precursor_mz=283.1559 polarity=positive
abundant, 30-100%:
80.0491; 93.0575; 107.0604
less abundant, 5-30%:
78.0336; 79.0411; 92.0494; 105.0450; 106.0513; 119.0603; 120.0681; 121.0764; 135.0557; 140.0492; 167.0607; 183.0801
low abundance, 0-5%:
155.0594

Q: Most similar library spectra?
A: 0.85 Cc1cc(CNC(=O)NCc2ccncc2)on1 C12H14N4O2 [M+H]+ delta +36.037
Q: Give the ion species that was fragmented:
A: [M+H]+
Q: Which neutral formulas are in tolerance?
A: C16H18N4O (+2.0 ppm), C8H22N6O3S (+4.3 ppm), C15H23ClN2O (-4.5 ppm), C10H23ClN4O3 (+9.8 ppm), C13H22N4OS (-10.0 ppm); 19 CHNOPSFCl formulas within 10 ppm
Q: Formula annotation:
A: C16H18N4O
Q: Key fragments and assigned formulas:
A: 167.0607 C11H7N2+, 135.0557 C7H7N2O+, 107.0604 C6H7N2+, 93.0575 C6H7N+, 92.0494 C6H6N+, 80.0491 C5H6N+, 79.0411 C5H5N+, 78.0336 C5H4N+
Q: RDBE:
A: 10
Q: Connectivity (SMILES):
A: C=CCNC(=O)c1ccc(N(C)Cc2ccncc2)nc1
Q: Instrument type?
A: Bruker timsTOF Pro 2
Q: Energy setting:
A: 60 eV
Q: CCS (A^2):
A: 174.1
